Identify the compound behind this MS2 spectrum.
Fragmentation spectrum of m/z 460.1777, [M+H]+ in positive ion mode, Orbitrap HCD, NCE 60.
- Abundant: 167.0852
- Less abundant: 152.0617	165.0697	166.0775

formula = C27H26ClN3O2
smiles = O=C1CC(N2CCN(C(c3ccccc3)c3ccccc3)CC2)C(=O)N1c1ccccc1Cl
